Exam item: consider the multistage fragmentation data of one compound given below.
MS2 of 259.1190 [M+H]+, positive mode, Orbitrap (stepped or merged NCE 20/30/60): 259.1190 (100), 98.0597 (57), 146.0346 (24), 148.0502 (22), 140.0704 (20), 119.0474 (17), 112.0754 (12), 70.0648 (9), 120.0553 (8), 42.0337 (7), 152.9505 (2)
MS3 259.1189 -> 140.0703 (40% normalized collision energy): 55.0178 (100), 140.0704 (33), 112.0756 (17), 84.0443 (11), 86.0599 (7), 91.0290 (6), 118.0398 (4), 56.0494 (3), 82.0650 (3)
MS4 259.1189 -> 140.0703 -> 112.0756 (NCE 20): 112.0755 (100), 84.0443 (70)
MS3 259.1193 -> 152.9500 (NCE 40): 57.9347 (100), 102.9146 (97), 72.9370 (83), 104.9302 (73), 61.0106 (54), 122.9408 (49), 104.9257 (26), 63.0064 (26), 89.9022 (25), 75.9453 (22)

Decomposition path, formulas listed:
C13H15N4O2+ -(C6H5N3)-> C7H10NO2+ -(CO)-> C6H10NO+
Top-ranked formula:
C13H14N4O2
Translate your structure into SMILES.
O=C(c1cnn2ccncc12)N1CCOCC12CC2
